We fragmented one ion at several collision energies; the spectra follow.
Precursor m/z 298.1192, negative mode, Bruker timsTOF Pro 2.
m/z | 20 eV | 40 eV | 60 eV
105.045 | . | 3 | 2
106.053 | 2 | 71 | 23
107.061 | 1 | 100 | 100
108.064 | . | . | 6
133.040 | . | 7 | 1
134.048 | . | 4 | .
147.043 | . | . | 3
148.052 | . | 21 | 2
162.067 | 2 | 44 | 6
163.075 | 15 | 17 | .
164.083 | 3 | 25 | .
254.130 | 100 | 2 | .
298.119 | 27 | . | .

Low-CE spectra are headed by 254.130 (C15H16N3O-); high-CE spectra are headed by 107.061 (C6H7N2-).
Adduct: [M-H]-
Fragments: 254.130 C15H16N3O-, 164.083 C8H10N3O-, 162.067 C8H8N3O-, 148.052 C7H6N3O-, 107.061 C6H7N2-
Formula: C16H17N3O3
Smiles: Cc1ncc(C(=O)N(C)Cc2ccc(C(=O)O)cc2)c(C)n1
